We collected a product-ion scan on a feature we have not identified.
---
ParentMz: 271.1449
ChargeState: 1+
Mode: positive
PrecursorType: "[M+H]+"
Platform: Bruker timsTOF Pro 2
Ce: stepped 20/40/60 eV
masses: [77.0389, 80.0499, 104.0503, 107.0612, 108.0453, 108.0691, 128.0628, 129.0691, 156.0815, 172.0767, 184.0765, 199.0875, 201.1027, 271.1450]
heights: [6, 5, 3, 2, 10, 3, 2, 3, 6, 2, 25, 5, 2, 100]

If [M+H]+ is correct, the neutral compound is 271.1449 - 1.0073 = 270.1376 Da.
19 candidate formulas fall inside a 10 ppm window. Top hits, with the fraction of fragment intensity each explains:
C7H20FN6O2P +2.5 ppm, 55%
C16H18N2O2 +2.9 ppm, 96%
C11H19ClN6 +6.1 ppm, 82%
C9H15FN8O +8.7 ppm, 96%
Result: C16H18N2O2 (+2.9 ppm, RDBE 9). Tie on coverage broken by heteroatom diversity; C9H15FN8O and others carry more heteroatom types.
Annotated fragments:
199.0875 C12H11N2O+, loss of C4H8O
184.0765 C12H10NO+, loss of C4H9NO
156.0815 C11H10N+, loss of C5H9NO2
108.0453 C6H6NO+, loss of C10H13NO
77.0389 C6H5+, loss of C10H14N2O2; phenyl
It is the C16H18N2O2 compound drawn as CC(C)C(=O)NCc1ccc(Oc2ccccc2)nc1.
